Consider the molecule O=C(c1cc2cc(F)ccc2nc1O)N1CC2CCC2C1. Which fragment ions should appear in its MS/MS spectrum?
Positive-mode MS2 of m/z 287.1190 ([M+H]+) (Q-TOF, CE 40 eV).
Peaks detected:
(107.0295, 3) (134.0409, 35)[C8H5FN+] (146.0410, 10)[C9H5FN+] (162.0360, 7)[C9H5FNO+]
(190.0308, 100)[C10H5FNO2+] (208.0413, 3)
